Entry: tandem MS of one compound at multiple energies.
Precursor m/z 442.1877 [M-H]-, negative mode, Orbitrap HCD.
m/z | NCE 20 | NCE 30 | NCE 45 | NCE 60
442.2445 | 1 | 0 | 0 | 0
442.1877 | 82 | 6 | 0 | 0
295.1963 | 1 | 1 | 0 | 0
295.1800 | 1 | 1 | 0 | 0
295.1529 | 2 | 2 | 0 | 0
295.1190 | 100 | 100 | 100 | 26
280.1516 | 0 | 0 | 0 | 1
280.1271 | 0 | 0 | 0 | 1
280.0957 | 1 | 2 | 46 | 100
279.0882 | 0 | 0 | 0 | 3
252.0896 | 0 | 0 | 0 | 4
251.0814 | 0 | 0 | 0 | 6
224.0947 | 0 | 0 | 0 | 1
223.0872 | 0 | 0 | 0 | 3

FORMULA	C25H25N5O3
SMILES	c1(OC)ccc(-c2cc3nc4c(c(=O)n3[nH]2)CCN(C(=O)Nc2ccc(C)cc2C)C4)cc1
